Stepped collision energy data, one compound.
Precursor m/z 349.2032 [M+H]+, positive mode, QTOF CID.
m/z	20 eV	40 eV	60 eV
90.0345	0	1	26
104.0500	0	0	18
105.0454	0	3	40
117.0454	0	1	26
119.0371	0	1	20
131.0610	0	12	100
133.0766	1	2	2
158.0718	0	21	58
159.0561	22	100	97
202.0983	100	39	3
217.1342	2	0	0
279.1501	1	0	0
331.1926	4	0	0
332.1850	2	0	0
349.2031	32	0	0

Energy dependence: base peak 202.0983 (C11H12N3O+) at low CE -> 131.0610 (C8H7N2+) at high CE.
FRAGMENTS: 202.0983 C11H12N3O+, 159.0561 C9H7N2O+, 158.0718 C9H8N3+, 131.0610 C8H7N2+, 117.0454 C7H5N2+
FORMULA: C21H24N4O
SMILES: c1cc(CC)ccc1C1CNCCN1C(=O)c1nc(C)n2ccccc12
